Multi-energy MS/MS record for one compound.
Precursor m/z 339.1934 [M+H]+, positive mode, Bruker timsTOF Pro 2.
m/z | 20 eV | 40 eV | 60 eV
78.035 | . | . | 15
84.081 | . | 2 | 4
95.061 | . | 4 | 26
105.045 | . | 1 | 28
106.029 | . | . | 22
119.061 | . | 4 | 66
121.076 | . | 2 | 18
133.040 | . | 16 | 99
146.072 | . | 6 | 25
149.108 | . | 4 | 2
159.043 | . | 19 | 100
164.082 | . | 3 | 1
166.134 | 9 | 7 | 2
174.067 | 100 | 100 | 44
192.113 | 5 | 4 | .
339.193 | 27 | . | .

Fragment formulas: 174.067 C9H8N3O+, 146.072 C8H8N3+, 133.040 C7H5N2O+, 121.076 C7H9N2+, 119.061 C7H7N2+, 106.029 C6H4NO+, 105.045 C6H5N2+, 95.061 C5H7N2+. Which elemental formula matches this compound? C18H22N6O. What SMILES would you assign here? Cn1cc(-c2c[nH]cc2C(=O)N2CCC(c3ccnn3C)CC2)cn1.
